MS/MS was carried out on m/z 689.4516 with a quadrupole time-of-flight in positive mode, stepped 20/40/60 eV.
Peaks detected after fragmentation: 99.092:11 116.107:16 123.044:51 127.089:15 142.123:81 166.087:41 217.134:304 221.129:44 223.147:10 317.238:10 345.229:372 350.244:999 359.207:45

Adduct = [2M+H]+
Precursor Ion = C38H57N8O4+
Formula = C19H28N4O2
Smiles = CCN1CCN(c2ccc(C(=O)N3CCCNC(=O)C3C)cc2)CC1
